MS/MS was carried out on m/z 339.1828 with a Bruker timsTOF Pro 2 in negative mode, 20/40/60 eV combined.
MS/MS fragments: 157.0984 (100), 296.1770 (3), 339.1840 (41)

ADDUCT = [M-H]-
FORMULA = C19H24N4O2
FRAGMENTS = 157.0984 C7H13N2O2-
GROUPS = aniline nitrogen; urea; benzene ring; pyridine
SMILES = O=C(NCc1ccc(Nc2ccncc2)cc1)NCC1CCOCC1
